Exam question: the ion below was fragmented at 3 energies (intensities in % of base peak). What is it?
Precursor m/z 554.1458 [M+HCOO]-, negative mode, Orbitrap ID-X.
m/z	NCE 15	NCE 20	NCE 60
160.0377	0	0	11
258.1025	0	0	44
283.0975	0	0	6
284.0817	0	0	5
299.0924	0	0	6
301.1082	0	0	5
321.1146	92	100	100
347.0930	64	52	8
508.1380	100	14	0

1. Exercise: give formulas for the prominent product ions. 508.1380 C26H18F4N5O2-, 160.0377 C7H5F3N-
2. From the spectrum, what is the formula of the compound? C26H19F4N5O2
3. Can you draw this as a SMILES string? Cc1cnc(-c2ccc(-c3ccc(NC(=O)Nc4cccc(C(F)(F)F)c4)cc3F)c3c2C(=O)NC3)[nH]1
